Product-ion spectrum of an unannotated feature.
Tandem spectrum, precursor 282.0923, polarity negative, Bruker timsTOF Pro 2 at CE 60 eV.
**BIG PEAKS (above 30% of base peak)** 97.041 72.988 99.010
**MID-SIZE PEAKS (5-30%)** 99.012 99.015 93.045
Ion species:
[M-H]-
Candidate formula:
C12H17N3O3S
Structure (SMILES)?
O=C(O)CCC(=O)Nc1nnc(C2CCCCC2)s1
